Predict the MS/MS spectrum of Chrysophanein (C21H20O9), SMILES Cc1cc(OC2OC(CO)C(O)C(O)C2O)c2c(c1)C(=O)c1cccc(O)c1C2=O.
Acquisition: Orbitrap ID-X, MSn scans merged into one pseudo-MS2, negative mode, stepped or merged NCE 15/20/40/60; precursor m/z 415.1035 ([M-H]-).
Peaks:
#mz, rel_int
181.0656, 3
182.0370, 3
210.0317, 4
221.0602, 4
224.0473, 8
225.0551, 43
238.0628, 2
249.0548, 3
253.0496, 100
266.0575, 2
267.0653, 3
277.0495, 12
295.0598, 5
